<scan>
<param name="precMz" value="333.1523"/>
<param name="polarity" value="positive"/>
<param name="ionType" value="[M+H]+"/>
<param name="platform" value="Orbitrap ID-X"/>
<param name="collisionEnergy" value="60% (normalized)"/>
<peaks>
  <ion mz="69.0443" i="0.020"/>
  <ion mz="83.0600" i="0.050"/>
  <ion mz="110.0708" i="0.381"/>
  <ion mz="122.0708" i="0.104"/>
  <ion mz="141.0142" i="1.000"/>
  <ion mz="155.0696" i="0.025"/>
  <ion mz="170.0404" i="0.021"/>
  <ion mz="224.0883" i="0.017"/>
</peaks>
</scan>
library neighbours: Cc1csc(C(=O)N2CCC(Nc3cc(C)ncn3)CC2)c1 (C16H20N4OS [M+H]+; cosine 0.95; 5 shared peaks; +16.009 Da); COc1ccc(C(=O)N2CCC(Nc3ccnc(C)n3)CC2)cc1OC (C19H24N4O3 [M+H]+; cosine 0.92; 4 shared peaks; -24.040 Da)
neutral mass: 332.1449
formula: C17H18F2N4O
precursor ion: C17H19F2N4O+
fragments: 141.0142 C7H3F2O+; 122.0708 C6H8N3+; 110.0708 C5H8N3+
smiles: Cc1cc(NC2CCN(C(=O)c3c(F)cccc3F)CC2)ncn1
